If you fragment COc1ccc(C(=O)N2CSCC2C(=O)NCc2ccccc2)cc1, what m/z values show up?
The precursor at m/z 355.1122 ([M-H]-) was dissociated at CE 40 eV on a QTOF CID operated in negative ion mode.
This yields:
mass/charge = 104.0501 149.0432 160.0397 167.0164 176.0712 192.0484 194.0274 240.1034
Rel. Int. = 99 640 158 204 219 999 110 537
